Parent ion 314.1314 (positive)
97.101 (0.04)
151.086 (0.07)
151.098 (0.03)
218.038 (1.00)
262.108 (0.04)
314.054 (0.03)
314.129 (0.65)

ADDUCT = [M+H]+
NEUTRAL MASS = 313.1249
CANDIDATE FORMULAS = C15H21FNO3P (-0.6 ppm), C14H17F2N3O3 (+1.0 ppm), C17H19N3OS (-2.4 ppm), C18H20NO2P (+3.1 ppm); 18 CHNOPSFCl formulas within 5 ppm
FORMULA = C17H19N3OS
PRECURSOR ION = C17H20N3OS+
SMILES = N#CCSc1nc2ccccc2c(=O)n1CC1CCCCC1
NAME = {[3-(cyclohexylmethyl)-4-oxo-3,4-dihydro-2-quinazolinyl]sulfanyl}acetonitrile
INSTRUMENT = Orbitrap ID-X
COLLISION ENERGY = 20% (normalized)
